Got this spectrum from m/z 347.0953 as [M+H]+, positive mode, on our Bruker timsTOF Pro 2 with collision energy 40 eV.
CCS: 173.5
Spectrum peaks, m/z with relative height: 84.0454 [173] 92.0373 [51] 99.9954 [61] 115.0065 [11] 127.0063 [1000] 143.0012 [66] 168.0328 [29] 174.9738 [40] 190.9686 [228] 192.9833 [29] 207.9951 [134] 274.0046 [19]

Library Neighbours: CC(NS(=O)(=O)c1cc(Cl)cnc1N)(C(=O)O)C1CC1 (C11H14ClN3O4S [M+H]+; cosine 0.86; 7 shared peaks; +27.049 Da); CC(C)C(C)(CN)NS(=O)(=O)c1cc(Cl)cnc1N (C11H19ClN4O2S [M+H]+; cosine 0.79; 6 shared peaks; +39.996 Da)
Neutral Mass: 346.0866
Formula: C13H19ClN4O3S
Precursor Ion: C13H20ClN4O3S+
Rdbe: 6
Smiles: CC(C)(C)N1CC(NS(=O)(=O)c2cc(Cl)cnc2N)CC1=O
